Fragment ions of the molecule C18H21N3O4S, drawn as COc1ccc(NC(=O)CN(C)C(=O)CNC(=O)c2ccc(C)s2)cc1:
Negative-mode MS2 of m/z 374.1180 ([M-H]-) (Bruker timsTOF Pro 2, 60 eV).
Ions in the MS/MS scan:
Large, > 30 %: 134.0250
Medium, 5–30 %: 106.0303,107.0380,153.0317
Small, ≤ 5 %: 97.0109,178.0737
CCS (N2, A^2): 194.1
